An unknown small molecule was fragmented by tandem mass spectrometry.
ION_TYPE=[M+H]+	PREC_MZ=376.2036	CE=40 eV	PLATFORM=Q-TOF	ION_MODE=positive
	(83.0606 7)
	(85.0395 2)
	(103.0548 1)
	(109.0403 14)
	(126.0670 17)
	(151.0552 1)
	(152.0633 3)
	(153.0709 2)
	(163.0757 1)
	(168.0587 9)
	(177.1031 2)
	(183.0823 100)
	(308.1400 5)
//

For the [M+H]+ case the neutral comes to 376.2036 - 1.0073 = 375.1963 Da.
Accurate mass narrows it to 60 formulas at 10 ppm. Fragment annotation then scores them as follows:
C20H26FN3O3 +1.3 ppm, 100%
C16H25N9S +2.6 ppm, 100%
C23H25N3O2 +4.4 ppm, 100%
Both C20H26FN3O3 and C16H25N9S annotate the same product ions, yet the formula is C20H26FN3O3 (+1.3 ppm, RDBE 9).
Which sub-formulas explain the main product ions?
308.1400 C15H19FN3O3+, loss of C5H8
183.0823 C10H12FO2+, loss of C10H15N3O
83.0606 C4H7N2+, loss of C16H20FNO3
Fragments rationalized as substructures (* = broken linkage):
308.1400 *n1ncc(C(=O)NC(C)c2cc(OC)c(OC)cc2F)c1C
183.0823 *C(C)c1cc(OC)c(OC)cc1F
83.0606 *c1cnn(*)c1C
Record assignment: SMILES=C1CCCC1n1ncc(C(=O)NC(C)c2cc(OC)c(OC)cc2F)c1C; formula=C20H26FN3O3
